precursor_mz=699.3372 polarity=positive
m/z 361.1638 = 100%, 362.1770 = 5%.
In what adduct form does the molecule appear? [2M+Na]+. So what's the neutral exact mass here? 338.1743. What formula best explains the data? C19H22N4O2. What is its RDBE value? 11. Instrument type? Bruker timsTOF Pro 2. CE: 40 eV. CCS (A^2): 258.0.
